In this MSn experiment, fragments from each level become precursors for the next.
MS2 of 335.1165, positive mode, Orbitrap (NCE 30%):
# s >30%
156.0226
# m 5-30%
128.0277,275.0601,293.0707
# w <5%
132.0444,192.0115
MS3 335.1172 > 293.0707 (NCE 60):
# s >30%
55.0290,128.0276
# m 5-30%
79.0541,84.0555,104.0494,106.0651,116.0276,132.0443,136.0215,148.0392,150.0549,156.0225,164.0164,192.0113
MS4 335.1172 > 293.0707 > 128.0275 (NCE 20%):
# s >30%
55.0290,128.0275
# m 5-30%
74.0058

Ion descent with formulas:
C15H19N4O3S+ -(C3H6)-> C12H13N4O3S+ -(C8H7NO3)-> C4H6N3S+
Selected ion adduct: [M+H]+. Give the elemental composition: C15H18N4O3S. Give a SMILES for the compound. c1ccc(NC(=O)CSc2nncn2C)cc1C(=O)OC(C)C.
